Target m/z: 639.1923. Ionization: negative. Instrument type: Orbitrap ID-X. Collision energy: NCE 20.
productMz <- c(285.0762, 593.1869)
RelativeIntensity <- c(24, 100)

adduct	[M+HCOO]-
candidate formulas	C28H34O14 (-1.3 ppm), C22H30ClF3N8O6 (+2.0 ppm), C20H37F6N2O7PS (-3.8 ppm), C32H33Cl2FN4O2 (-4.0 ppm), C31H35ClF3O4P (+4.6 ppm); 390 CHNOPSFCl formulas within 5 ppm
formula	C28H34O14
fragments	593.1869 C28H33O14-, 285.0762 C16H13O5-
np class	Shikimates and Phenylpropanoids / Flavonoids
smiles	COc1ccc(C2CC(=O)c3c(O)cc(OC4OC(CO)C(O)C(O)C4OC4OC(C)C(O)C(O)C4O)cc3O2)cc1
name	Poncirin
main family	Rutaceae
